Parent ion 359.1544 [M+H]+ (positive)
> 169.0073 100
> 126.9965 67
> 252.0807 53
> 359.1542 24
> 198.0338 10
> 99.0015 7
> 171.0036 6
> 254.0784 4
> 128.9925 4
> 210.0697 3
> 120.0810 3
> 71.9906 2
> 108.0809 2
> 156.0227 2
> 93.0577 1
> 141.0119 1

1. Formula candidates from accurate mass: C11H22N10S2 (+0.3 ppm), C12H21F3N4O5 (+2.0 ppm), C18H22N4O2S (+2.2 ppm); 77 CHNOPSFCl formulas within 10 ppm
2. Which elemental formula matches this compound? C18H22N4O2S
3. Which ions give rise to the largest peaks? 252.0807 C11H14N3O2S+, 210.0697 C9H12N3OS+, 169.0073 C6H5N2O2S+, 126.9965 C4H3N2OS+, 99.0015 C3H3N2S+
4. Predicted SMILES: CC(=O)Nc1nc(C(=O)N2CCC(N(C)c3ccccc3)CC2)cs1
5. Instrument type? Bruker timsTOF Pro 2
6. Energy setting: 20/40/60 eV combined
7. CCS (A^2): 180.5
